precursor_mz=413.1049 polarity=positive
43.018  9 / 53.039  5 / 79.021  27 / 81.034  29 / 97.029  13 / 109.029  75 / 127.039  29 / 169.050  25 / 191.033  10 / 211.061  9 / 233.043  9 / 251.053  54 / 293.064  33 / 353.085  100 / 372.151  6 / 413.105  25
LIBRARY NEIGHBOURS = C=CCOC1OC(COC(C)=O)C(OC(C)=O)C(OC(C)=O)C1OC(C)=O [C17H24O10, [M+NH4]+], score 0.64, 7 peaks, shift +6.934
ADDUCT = [M+Na]+
NEUTRAL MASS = 390.1162
CANDIDATE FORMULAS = C11H23ClN4O9 (+0.8 ppm), C16H22O11 (-1.4 ppm), C18H16F6N2O (-2.6 ppm), C14H22ClF3N2O5 (-3.2 ppm); 80 CHNOPSFCl formulas within 5 ppm
FORMULA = C16H22O11
PRECURSOR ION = C16H22NaO11+
CLASS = Organic acids and derivatives / Carboxylic acids and derivatives
NAME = beta-D-Glucose pentaacetate
SMILES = O=C(C)OC1C(OC(C)=O)C(COC(C)=O)OC(OC(C)=O)C1OC(C)=O
REPORTED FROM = Wendlandia tinctoria
INSTRUMENT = Orbitrap ID-X
COLLISION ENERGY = stepped or merged NCE 20/30/60
